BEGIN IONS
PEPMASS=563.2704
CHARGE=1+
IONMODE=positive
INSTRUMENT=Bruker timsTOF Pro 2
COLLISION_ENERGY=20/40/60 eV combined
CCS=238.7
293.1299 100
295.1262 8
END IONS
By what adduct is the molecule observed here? [2M+Na]+
Best-fit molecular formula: C13H22N2O2S
